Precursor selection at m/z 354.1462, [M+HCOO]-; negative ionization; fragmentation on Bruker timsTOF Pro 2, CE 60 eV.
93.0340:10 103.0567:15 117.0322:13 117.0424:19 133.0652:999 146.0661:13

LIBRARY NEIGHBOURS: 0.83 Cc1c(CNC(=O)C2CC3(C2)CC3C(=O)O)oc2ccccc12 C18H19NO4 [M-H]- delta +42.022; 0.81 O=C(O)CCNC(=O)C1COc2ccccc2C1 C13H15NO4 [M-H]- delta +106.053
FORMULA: C18H19N3O2
NAME: 3-[(3-methyl-1-benzofuran-2-yl)methyl]-1-[(6-methylpyridin-3-yl)methyl]urea
SMILES: Cc1ccc(CNC(=O)NCc2oc3ccccc3c2C)cn1
